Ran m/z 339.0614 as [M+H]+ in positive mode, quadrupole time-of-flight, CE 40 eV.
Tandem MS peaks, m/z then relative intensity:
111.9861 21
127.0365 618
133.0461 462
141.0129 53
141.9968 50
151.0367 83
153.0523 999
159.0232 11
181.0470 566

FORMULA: C15H12F2N2O3S
SMILES: O=C(O)c1csc(CNC(=O)C2CC2c2c(F)cccc2F)n1
